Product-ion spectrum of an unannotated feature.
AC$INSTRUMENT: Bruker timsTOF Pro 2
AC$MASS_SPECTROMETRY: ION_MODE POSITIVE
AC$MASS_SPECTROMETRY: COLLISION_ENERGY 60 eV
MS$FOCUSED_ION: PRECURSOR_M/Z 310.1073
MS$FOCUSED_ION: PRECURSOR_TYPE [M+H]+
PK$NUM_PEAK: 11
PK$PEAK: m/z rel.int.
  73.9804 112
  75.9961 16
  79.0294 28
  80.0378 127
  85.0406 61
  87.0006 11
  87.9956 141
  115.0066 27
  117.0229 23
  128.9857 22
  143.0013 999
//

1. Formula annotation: C13H16ClN5O2
2. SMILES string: Cn1ncc(Cl)c1C(=O)NC1CCCC1Oc1cn[nH]c1
